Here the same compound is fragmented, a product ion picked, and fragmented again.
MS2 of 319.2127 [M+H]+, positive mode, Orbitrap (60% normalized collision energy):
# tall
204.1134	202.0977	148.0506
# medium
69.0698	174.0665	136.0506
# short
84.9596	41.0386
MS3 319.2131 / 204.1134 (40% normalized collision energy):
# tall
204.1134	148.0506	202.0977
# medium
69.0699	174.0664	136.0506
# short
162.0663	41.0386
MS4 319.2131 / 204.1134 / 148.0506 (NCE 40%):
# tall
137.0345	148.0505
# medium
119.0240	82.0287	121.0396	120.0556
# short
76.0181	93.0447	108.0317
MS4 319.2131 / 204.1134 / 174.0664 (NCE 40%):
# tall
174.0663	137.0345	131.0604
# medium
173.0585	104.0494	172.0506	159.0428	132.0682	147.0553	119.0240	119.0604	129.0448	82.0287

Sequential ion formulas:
C17H27N4O2+, minus C6H13NO gives C11H14N3O+, minus C4H8 gives C7H6N3O+
C17H27N4O2+, minus C6H13NO gives C11H14N3O+, minus C2H6 gives C9H8N3O+
formula: C17H26N4O2
smiles: CCC1(O)CCN(C(=O)Nc2ccc(N3CCCCC3)nc2)C1
